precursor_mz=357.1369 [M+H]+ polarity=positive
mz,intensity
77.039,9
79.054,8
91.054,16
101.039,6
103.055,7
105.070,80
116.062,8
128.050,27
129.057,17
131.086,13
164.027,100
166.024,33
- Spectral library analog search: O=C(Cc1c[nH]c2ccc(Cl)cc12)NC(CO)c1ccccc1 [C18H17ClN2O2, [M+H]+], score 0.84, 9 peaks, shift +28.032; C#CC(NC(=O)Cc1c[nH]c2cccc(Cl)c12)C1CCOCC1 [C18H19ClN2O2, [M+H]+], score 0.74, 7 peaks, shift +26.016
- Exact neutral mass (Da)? 356.1292
- Formulas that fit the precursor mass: C20H21ClN2O2 (+1.3 ppm), C10H22ClFN8OS (-3.8 ppm), C15H19ClF2N6 (-8.9 ppm); 79 CHNOPSFCl formulas within 10 ppm
- what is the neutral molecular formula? C20H21ClN2O2
- Elucidated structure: Cc1cccc(CC(CO)NC(=O)Cc2c[nH]c3ccc(Cl)cc23)c1
- Annotated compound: 2-(5-chloro-1H-indol-3-yl)-N-[1-hydroxy-3-(3-methylphenyl)propan-2-yl]acetamide
- Instrument: Bruker timsTOF Pro 2
- Collision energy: 60 eV
- CCS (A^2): 178.7
